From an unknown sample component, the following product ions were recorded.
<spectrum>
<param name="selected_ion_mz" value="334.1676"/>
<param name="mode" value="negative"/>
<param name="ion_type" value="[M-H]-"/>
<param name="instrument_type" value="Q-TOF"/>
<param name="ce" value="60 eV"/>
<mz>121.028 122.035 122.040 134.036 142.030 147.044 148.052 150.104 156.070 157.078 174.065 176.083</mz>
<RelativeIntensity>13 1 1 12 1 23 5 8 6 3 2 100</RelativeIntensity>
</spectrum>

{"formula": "C19H21N5O", "smiles": "c1cc(CC(=O)Nc2cc(C3CCCC3)[nH]n2)ccc1-n1cccn1"}
